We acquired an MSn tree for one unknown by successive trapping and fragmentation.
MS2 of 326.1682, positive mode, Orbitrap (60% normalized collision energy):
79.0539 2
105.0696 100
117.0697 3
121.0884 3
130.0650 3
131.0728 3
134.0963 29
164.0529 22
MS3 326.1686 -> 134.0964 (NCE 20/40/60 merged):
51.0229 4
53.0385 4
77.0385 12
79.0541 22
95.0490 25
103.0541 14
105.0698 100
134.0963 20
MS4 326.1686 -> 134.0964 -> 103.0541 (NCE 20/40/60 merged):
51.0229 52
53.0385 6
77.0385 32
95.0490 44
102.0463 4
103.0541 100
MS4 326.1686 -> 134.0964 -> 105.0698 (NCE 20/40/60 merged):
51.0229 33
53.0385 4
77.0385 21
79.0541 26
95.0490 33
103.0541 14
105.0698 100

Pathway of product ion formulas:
C19H24N3S+ -(C10H12N2S)-> C9H12N+ -(CH5N)-> C8H7+
C19H24N3S+ -(C10H12N2S)-> C9H12N+ -(CH3N)-> C8H9+
Give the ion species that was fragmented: [M+H]+
Formula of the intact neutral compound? C19H23N3S
Compound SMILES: c1ccccc1CCN1CNC(=S)N(c2cccc(C)c2C)C1
